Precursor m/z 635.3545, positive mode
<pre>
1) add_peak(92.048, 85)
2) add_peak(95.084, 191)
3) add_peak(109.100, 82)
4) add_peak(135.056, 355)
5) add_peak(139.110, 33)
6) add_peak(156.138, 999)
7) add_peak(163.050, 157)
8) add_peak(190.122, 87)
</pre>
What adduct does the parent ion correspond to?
[2M+H]+
Best-fit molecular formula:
C17H23N3O3
Which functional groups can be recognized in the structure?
amide, pyridine, pyrrolidine
Write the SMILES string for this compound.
O=C(NCC(=O)N1CCCC1C1CCOCC1)c1cccnc1
Instrument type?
Bruker timsTOF Pro 2
Which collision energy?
60 eV
CCS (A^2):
240.8
